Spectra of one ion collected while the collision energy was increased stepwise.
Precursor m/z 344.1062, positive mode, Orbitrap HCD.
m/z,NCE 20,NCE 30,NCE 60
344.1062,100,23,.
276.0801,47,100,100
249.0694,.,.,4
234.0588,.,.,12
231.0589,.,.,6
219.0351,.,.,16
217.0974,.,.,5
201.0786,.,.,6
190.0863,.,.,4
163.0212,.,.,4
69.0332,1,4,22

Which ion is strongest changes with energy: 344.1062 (C17H18N3O3S+) at the low end, 276.0801 (C13H14N3O2S+) at the high end.
{"adduct": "[M+H]+", "formula": "C17H17N3O3S", "smiles": "C1CC1C(=O)Nc1nc(-c2ccc3c(c2)N(C)C(=O)CO3)c(C)s1"}
